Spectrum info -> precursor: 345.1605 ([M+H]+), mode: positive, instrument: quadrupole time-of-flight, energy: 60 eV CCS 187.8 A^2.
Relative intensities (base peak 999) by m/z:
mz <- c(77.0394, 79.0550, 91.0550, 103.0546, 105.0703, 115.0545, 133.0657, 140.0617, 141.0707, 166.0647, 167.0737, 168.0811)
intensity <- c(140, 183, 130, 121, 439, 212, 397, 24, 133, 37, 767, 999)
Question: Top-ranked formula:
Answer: C22H20N2O2
Question: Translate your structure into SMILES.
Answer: c1cccc2c1C(C(=O)NC(c1ccccc1)c1cccnc1)OCC2
Question: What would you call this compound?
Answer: N-[phenyl(pyridin-3-yl)methyl]-3,4-dihydro-1H-2-benzopyran-1-carboxamide
